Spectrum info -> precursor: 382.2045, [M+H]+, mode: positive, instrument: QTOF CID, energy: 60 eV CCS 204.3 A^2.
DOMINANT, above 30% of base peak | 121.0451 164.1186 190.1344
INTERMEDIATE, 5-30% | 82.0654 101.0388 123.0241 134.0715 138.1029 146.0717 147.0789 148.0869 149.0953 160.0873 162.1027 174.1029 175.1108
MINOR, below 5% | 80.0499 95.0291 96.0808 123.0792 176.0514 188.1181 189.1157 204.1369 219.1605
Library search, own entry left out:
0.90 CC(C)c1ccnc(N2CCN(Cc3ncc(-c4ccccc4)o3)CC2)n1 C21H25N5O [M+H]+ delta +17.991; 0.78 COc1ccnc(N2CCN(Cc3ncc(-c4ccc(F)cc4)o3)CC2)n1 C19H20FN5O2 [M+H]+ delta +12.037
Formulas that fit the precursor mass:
C21H24FN5O (+1.9 ppm), C17H30ClF2N3O2 (-5.9 ppm), C18H28FN5OS (-6.9 ppm); 50 CHNOPSFCl formulas within 10 ppm
Candidate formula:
C21H24FN5O
Annotated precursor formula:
C21H25FN5O+
Key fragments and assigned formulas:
190.1344 C11H16N3+; 174.1029 C10H12N3+; 164.1186 C9H14N3+; 160.0873 C9H10N3+; 148.0869 C8H10N3+; 146.0717 C8H8N3+; 138.1029 C7H12N3+; 82.0654 C5H8N+
Single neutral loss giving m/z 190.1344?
C10H9FN2O
Detected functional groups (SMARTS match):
tertiary amine, benzene ring, piperazine, pyrimidine, aryl fluoride
Translate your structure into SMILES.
CC(C)c1ccnc(N2CCN(Cc3ncc(-c4ccc(F)cc4)o3)CC2)n1
